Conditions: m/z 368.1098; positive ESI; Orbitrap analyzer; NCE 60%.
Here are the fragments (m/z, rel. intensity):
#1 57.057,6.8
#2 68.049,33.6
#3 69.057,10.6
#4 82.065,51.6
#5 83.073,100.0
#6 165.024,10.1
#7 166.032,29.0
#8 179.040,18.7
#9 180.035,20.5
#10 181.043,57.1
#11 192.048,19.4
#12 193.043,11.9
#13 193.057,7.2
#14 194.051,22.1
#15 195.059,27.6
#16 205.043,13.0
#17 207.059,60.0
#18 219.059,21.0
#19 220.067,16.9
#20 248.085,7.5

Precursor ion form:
[M+H]+
Which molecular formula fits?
C16H21N3O3S2
Give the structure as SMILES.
COc1ccc2sc(N3CCCN(S(=O)(=O)C4CC4)CC3)nc2c1
